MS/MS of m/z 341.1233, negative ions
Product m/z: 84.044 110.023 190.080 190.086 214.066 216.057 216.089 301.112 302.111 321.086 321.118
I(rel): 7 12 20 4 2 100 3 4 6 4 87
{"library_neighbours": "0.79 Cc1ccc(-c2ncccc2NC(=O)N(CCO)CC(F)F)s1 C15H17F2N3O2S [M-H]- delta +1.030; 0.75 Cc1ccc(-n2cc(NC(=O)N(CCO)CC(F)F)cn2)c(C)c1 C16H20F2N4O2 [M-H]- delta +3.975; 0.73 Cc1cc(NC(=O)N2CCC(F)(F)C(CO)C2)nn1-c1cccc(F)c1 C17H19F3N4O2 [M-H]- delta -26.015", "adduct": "[M-H]-", "neutral_mass": "342.1304", "candidate_formulas": "C15H17F3N4O2 (+0.6 ppm), C12H21ClF6N2 (+2.4 ppm), C9H19F5N4O4 (-6.0 ppm), C14H27FO4S2 (-8.5 ppm); 68 CHNOPSFCl formulas within 10 ppm", "formula": "C15H17F3N4O2", "neutral_losses": "FH (hydrogen fluoride) to 321.118", "name": "3-(2,2-difluoroethyl)-1-[1-(3-fluorophenyl)-5-methyl-1H-pyrazol-3-yl]-3-(2-hydroxyethyl)urea", "smiles": "Cc1cc(NC(=O)N(CCO)CC(F)F)nn1-c1cccc(F)c1", "instrument": "Bruker timsTOF Pro 2", "collision_energy": "20 eV", "ccs": "240.8"}
